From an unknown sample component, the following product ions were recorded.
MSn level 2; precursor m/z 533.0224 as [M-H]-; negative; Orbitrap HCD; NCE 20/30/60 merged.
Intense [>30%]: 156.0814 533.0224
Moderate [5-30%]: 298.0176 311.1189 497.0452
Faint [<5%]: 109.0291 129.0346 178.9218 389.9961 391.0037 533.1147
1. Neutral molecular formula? C25H18Cl3FN2O4
2. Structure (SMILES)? CC(C)(F)c1onc(-c2c(Cl)cc(Cl)cc2Cl)c1C(=O)n1cc(C)c2c(C=CC(=O)O)cccc21
3. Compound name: Safusidenib
